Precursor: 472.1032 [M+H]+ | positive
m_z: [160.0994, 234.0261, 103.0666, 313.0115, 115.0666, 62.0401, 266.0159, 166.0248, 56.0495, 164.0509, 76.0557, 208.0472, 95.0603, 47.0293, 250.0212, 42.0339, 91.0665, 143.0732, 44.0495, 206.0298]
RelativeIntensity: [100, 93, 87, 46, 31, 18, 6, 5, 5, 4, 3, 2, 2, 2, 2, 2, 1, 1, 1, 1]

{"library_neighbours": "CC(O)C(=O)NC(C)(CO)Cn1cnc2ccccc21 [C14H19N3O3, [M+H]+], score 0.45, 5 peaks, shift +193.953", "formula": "C17H19F2N7O3S2", "smiles": "Cc1nc(NC(=O)NCCc2nnn(CCF)n2)sc1-c1ccc(S(C)(=O)=O)c(F)c1", "name": "NVP-QAV-572", "instrument": "Orbitrap ID-X", "collision_energy": "NCE 60"}
